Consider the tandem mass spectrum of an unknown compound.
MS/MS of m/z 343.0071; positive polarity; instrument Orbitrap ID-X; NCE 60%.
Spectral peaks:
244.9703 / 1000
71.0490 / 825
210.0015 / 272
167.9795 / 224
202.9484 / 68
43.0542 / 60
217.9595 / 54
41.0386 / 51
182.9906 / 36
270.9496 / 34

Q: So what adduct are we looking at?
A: [M+H]+
Q: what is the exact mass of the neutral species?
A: 341.9997
Q: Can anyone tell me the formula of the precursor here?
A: C14H13Cl2N2O2S+
Q: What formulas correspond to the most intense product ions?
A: 270.9496 C10H5Cl2N2OS+, 244.9703 C9H7Cl2N2S+, 71.0490 C4H7O+, 43.0542 C3H7+, 41.0386 C3H5+
Q: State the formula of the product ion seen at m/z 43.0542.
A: C3H7+
Q: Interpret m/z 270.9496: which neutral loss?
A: C4H8O
Q: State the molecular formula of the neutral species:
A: C14H12Cl2N2O2S
Q: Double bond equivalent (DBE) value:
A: 9
Q: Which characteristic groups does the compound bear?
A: amide, benzene ring, thiazole, aryl chloride
Q: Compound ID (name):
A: N-[4-(2,4-dichlorophenyl)-1,3-thiazol-2-yl]tetrahydro-2-furancarboxamide
Q: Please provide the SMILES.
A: O=C(Nc1nc(-c2ccc(Cl)cc2Cl)cs1)C1CCCO1
